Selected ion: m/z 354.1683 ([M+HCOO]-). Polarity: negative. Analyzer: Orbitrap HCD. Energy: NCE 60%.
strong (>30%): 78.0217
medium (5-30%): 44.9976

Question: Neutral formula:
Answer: C16H19N7
Question: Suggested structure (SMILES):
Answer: n12nnnc1ccc(NC1CCN(Cc3ccccc3)CC1)n2
